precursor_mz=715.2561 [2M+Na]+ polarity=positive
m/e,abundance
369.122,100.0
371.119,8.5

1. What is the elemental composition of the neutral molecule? C16H21F3N2OS
2. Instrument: Bruker timsTOF Pro 2
3. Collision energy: 20 eV
4. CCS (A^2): 255.9
